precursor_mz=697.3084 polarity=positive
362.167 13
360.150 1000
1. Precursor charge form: [2M+Na]+
2. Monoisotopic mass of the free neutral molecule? 337.1602
3. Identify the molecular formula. C17H21F2N3O2
4. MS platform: Bruker timsTOF Pro 2
5. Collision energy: 20/40/60 eV combined
6. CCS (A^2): 261.4
